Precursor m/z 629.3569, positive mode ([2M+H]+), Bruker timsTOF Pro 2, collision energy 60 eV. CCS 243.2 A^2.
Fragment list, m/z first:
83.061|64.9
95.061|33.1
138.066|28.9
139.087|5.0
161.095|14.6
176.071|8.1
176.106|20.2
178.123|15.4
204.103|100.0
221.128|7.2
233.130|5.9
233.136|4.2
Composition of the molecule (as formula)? C17H22N4O2. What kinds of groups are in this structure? phenol, urea, benzene ring, piperidine, pyrazole. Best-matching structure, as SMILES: Cc1n[nH]cc1CNC(=O)N1CCC(c2ccc(O)cc2)CC1.
